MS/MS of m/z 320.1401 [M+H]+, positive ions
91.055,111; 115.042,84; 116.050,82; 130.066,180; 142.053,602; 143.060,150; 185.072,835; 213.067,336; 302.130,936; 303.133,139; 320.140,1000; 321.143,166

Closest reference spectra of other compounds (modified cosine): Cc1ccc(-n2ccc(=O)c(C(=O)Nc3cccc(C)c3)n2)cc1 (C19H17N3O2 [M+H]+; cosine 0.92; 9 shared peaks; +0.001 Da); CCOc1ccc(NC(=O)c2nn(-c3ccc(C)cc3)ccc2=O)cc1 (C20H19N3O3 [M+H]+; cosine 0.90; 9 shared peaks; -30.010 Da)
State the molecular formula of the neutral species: C19H17N3O2
Assigned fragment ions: 302.130 C19H16N3O+, 185.072 C11H9N2O+, 142.053 C9H6N2+
Inferred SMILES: C(=O)(Nc1ccccc1C)c1nn(-c2cccc(C)c2)ccc1=O
Putative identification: N-(2-methylphenyl)-1-(3-methylphenyl)-4-oxo-1,4-dihydropyridazine-3-carboxamide
MS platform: Bruker timsTOF Pro 2
Collision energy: 20/40/60 eV combined
Collision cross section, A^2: 178.8
